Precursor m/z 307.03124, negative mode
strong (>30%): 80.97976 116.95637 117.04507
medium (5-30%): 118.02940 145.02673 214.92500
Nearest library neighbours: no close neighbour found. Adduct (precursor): [M-H]-. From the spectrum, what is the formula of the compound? C14H13ClN2O2S. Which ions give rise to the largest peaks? 118.02940 C7H4NO-, 80.97976 C4HS-. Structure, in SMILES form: CCOc1ccccc1C=NNC(=O)c1ccc(Cl)s1. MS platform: Orbitrap ID-X. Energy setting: NCE 60.
